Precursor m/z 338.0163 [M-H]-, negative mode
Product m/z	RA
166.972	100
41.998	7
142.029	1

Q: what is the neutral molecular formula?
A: C17H10ClN3OS
Q: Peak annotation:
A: 41.998 CNO-
Q: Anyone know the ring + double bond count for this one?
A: 14
Q: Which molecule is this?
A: 3-chloro-N'-(4-cyanobenzylidene)-1-benzothiophene-2-carbohydrazide
Q: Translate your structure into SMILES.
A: N#Cc1ccc(C=NNC(=O)c2sc3ccccc3c2Cl)cc1
Q: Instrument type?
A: Orbitrap ID-X
Q: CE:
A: NCE 60
